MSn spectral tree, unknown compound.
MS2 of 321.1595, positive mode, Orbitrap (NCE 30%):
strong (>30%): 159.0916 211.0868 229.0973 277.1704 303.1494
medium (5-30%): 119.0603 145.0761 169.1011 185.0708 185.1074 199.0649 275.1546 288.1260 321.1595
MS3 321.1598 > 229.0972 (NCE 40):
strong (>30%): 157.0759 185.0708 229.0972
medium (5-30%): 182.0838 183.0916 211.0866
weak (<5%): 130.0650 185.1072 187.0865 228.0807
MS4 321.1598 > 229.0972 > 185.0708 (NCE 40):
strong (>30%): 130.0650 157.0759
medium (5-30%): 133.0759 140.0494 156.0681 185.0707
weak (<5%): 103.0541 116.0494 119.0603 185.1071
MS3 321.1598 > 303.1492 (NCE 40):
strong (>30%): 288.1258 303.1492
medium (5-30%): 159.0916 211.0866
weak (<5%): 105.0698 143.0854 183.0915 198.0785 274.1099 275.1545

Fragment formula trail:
C20H21N2O2+ -(C7H8)-> C13H13N2O2+ -(C2H4O)-> C11H9N2O+
C20H21N2O2+ -(H2O)-> C20H19N2O+
ADDUCT: [M+H]+
FORMULA: C20H20N2O2
SMILES: Cc1ccc(C2Nc3ccccc3NC3=C2C(=O)OC(C)C3)cc1
